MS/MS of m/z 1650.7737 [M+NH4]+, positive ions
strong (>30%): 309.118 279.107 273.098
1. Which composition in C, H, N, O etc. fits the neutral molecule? C74H120O39
2. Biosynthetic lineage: Terpenoids > Triterpenoids
3. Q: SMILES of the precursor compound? CC1OC(OC2C(OC(=O)C34CCC(C)(C)CC3C3=CCC5C6(C)CCC(OC7OC(COC8OCC(O)C(O)C8OC8OCC(O)C(O)C8O)C(O)C(O)C7O)C(C)(C)C6CCC5(C)C3(C)CC4O)OC(CO)C(O)C2O)C(OC2OC(CO)C(O)C(O)C2O)C(O)C1OC1OCC(O)C(OC2OCC(O)C(O)C2O)C1O
4. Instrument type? Orbitrap ID-X
5. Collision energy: stepped or merged NCE 15/20/60
